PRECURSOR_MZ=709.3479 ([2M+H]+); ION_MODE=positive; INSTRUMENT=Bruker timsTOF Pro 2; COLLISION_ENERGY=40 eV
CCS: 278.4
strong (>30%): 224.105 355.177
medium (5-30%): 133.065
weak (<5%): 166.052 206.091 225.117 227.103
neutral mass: 354.1692
formula: C19H22N4O3
groups: amide; lactam; benzene ring
smiles: Cc1ccc(C)c(C(=O)N2CC(N3CC(c4nc(C)no4)CC3=O)C2)c1
name: 1-[1-(2,5-dimethylbenzoyl)azetidin-3-yl]-4-(3-methyl-1,2,4-oxadiazol-5-yl)pyrrolidin-2-one
